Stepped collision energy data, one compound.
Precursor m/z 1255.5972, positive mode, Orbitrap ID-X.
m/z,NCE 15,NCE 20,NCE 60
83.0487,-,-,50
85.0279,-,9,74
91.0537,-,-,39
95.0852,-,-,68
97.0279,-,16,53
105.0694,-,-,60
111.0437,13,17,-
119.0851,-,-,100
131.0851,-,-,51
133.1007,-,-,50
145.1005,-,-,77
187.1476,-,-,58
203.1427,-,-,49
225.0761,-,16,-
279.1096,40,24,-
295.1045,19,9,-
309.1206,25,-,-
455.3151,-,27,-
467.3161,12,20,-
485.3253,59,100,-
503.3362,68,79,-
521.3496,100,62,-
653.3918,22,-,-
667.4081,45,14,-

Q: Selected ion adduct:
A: [M+H]+
Q: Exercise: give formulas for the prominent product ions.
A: 309.1206 C12H21O9+; 295.1045 C11H19O9+; 279.1096 C11H19O8+; 97.0279 C5H5O2+; 85.0279 C4H5O2+
Q: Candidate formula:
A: C58H94O29
Q: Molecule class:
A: Lipids and lipid-like molecules / Prenol lipids
Q: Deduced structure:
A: CC1OC(OC2C(OC(=O)C34CCC(C)(C)CC3C3=CCC5C6(C)CC(O)C(OC7OC(COC8OC(CO)C(O)C(O)C8O)C(O)C(O)C7O)C(CO)(CO)C6CCC5(C)C3(C)CC4O)OCC(O)C2O)C(O)C(O)C1OC1OCC(O)C(O)C1O
Q: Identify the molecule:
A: Deapi-platycodin D3
Q: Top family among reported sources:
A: Campanulaceae
